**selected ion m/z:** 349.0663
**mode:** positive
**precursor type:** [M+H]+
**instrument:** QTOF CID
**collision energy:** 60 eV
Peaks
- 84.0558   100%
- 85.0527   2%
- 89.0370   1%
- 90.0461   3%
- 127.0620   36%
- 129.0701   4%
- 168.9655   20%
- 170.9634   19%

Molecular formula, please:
C15H17BrN4O
Any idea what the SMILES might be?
C1(NC(=O)c2cnnn2C)(c2ccc(Br)cc2)CCCC1
Library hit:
N-[1-(4-bromophenyl)cyclopentyl]-1-methyl-1H-1,2,3-triazole-5-carboxamide
